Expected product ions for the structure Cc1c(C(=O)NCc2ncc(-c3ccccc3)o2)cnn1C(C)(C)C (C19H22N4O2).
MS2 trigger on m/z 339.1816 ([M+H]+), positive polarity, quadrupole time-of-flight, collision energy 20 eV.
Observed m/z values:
	109.0404 ... 0.628 "C5H5N2O+"
	158.0615 ... 0.028 "C10H8NO+"
	165.1033 ... 1.000 "C9H13N2O+"
	283.1200 ... 0.091 "C15H15N4O2+"
	339.1826 ... 0.097 "C19H23N4O2+"
